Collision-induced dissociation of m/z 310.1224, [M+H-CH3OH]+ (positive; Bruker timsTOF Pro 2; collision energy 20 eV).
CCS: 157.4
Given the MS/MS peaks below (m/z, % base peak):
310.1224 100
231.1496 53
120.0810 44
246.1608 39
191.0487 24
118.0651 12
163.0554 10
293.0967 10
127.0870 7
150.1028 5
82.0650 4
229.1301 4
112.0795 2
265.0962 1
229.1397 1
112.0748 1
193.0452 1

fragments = 231.1496 C14H19N2O+, 191.0487 C6H11N2O3S+, 120.0810 C8H10N+
formula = C15H23N3O4S
rdbe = 6
name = N-{[4-(methoxymethyl)phenyl]methyl}-1-sulfamoylpiperidine-4-carboxamide
smiles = COCc1ccc(CNC(=O)C2CCN(S(N)(=O)=O)CC2)cc1
